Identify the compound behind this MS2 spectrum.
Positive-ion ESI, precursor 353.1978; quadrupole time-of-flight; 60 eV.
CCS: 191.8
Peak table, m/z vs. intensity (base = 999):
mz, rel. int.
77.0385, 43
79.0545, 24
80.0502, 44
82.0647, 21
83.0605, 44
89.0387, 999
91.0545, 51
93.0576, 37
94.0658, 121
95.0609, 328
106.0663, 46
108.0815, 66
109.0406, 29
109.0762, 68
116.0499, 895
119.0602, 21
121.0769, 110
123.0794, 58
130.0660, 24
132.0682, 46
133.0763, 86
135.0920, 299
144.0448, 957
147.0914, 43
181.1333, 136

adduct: [M+H]+
formula: C20H24N4O2
smiles: c1nn(C)cc1C1CN(C(=O)c2cc3ccccc3[nH]2)CC1COCC
